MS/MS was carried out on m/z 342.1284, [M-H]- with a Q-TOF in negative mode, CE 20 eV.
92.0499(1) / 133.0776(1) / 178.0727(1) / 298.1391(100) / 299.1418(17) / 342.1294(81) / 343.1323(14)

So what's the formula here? C18H21N3O2S
Formula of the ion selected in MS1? C18H20N3O2S-
Key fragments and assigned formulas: 298.1391 C17H20N3S-
Output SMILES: O=C(O)c1cccnc1CN1CCC(c2nc3c(s2)CCC3)CC1
